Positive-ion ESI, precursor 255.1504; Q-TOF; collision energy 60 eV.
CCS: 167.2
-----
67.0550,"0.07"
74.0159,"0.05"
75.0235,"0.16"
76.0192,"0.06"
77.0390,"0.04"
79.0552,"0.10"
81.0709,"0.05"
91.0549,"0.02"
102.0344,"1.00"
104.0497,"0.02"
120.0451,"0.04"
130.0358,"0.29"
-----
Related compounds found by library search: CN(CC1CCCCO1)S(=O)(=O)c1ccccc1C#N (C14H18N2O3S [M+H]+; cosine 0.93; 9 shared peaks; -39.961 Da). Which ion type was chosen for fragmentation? [M+H-H2O]+. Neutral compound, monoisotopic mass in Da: 272.1525. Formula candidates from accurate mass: C9H20N8S (+1.9 ppm), C8H22ClFN6O (+3.4 ppm), C16H20N2O2 (+4.4 ppm), C11H21ClN6 (+7.6 ppm); 15 CHNOPSFCl formulas within 10 ppm. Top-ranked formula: C16H20N2O2. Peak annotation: 102.0344 C7H4N+; 79.0552 C6H7+; 75.0235 C6H3+. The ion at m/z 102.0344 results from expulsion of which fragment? C9H15NO. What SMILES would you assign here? N#Cc1cccc(C(=O)NCC2(O)CCCCCC2)c1.
